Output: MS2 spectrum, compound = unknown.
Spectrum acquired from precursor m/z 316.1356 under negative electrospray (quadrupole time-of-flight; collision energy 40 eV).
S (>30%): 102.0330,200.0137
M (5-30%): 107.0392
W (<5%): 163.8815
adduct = [M-H]-
formula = C18H20FNO3
groups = amide, alcohol, benzene ring, aryl fluoride
smiles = O=C(NC(c1ccccc1)c1ccc(F)cc1)C(O)CCCO
